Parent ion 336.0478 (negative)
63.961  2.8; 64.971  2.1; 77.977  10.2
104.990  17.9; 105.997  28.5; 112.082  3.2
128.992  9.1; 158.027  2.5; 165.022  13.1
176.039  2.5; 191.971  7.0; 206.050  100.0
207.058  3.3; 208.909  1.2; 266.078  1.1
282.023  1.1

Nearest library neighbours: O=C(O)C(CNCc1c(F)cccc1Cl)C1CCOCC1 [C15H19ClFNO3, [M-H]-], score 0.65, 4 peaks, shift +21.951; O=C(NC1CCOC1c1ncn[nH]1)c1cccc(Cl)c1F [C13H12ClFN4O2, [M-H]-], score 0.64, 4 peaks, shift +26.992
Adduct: [M-H]-
Formula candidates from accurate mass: C13H17ClFNO4S (0.0 ppm), C12H14F2NO6P (+7.1 ppm), C10H16F4NO3PS (+7.8 ppm), C8H15Cl2F2N5O3 (+9.1 ppm), C16H13ClFNO4 (+10.0 ppm); 96 CHNOPSFCl formulas within 10 ppm
Formula: C13H17ClFNO4S
Composition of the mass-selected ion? C13H16ClFNO4S-
Annotate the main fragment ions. 206.050 C7H12NO4S-; 191.971 C6H4ClFNOS-; 165.022 C5H9O4S-; 128.992 C6H3ClF-; 105.997 C2H4NO2S-
Structure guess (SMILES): O=S(=O)(CC1COCOC1)NC(C)c1c(F)cccc1Cl
Which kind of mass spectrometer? Bruker timsTOF Pro 2
CE: 40 eV
CCS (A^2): 170.1
